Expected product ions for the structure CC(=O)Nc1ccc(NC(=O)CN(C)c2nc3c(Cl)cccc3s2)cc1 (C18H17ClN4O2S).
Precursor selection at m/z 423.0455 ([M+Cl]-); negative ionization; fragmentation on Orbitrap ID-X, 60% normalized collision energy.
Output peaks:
ProductMz;rel. int. %
167.9671;100
175.0503;60
196.9942;21
